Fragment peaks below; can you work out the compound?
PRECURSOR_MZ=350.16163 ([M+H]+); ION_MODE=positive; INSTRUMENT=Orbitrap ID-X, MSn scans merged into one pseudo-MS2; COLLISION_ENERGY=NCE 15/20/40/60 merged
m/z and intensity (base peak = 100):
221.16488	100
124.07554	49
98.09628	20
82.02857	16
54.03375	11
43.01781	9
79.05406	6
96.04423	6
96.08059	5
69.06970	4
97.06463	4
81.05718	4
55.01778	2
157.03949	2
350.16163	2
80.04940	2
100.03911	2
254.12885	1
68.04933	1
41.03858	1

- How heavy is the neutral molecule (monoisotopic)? 349.1557
- What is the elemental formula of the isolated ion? C18H25ClN3O2+
- Which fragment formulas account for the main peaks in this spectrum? 221.16488 C13H21N2O+, 124.07554 C7H10NO+, 98.09628 C6H12N+
- Composition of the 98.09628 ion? C6H12N+
- Name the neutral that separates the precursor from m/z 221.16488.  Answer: C5H4ClNO
- Empirical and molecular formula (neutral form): C18H24ClN3O2
- In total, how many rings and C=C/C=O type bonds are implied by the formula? 8
- Groups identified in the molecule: tertiary amine; pyridine; piperidine; aryl chloride
- Canonical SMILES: C1CN(Cc2ncoc2C(C)C)CCC1COc1ccncc1Cl
